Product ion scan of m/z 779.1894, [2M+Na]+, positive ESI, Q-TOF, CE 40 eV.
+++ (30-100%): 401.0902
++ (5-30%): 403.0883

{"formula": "C16H18N4O5S", "precursor_ion": "C32H36N8NaO10S2+"}
